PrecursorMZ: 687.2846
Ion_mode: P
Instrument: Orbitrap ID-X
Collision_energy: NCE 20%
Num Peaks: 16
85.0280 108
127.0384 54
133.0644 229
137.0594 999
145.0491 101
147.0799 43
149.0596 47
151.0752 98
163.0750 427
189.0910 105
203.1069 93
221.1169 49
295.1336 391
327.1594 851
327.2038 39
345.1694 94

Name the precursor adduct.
[M+H]+
Elemental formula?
C32H46O16
Which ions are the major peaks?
327.1594 C20H23O4+, 163.0750 C10H11O2+, 137.0594 C8H9O2+
What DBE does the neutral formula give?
10
Class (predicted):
Lignan glycosides
What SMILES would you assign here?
COc1cc(CC(COC2OC(CO)C(O)C(O)C2O)C(COC2OC(CO)C(O)C(O)C2O)Cc2ccc(O)c(OC)c2)ccc1O
Q: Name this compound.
Secoisolariciresinol diglucoside
The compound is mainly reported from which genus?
Linum
